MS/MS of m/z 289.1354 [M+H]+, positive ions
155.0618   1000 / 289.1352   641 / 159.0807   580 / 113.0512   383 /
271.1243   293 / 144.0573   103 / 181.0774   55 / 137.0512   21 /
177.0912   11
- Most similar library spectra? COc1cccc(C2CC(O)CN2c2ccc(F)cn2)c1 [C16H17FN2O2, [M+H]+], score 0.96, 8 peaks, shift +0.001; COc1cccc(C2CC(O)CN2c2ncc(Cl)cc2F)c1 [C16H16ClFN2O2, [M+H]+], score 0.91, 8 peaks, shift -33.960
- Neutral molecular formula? C16H17FN2O2
- Proper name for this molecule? 1-(3-fluoropyridin-2-yl)-5-(3-methoxyphenyl)pyrrolidin-3-ol
- Which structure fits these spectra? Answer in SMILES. COc1cccc(C2CC(O)CN2c2ncccc2F)c1
- MS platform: Bruker timsTOF Pro 2
- CE: 20 eV
- CCS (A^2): 162.6
